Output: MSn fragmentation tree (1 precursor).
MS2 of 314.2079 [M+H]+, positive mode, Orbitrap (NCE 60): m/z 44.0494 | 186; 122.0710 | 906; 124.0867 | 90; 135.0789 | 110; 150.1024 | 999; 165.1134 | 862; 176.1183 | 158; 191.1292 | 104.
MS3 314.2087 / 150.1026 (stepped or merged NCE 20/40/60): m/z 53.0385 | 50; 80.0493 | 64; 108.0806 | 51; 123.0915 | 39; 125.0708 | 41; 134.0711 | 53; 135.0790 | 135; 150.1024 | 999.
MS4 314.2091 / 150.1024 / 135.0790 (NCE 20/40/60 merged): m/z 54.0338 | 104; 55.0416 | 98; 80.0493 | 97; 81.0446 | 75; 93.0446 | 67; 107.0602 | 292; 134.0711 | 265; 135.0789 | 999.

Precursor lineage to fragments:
C16H24N7+, minus C8H12N4 gives C8H12N3+, minus CH3 gives C7H9N3+
Predicted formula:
C16H23N7
What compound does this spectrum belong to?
6-[4-(5-Ethylpyrimidin-2-yl)piperazin-1-yl]-N,N-dimethylpyridazin-3-amine
Compound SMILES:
CCc1cnc(N2CCN(c3ccc(N(C)C)nn3)CC2)nc1
